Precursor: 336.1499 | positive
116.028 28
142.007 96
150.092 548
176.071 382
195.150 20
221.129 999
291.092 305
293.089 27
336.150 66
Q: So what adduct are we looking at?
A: [M+H]+
Q: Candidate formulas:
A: C20H18FN3O (-2.3 ppm), C9H20F3N5O5 (+2.9 ppm), C15H21N5O2S (+3.1 ppm), C12H25ClF3N3S (+4.9 ppm); 46 CHNOPSFCl formulas within 10 ppm
Q: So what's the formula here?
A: C15H21N5O2S
Q: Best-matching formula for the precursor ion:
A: C15H22N5O2S+
Q: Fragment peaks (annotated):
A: 221.129 C12H17N2O2+, 176.071 C10H10NO2+, 150.092 C9H12NO+
Q: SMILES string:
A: COc1ccccc1C(CNC(=O)Nc1nnc(C)s1)N(C)C
Q: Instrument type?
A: Bruker timsTOF Pro 2
Q: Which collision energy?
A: 20 eV
Q: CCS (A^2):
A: 180.6
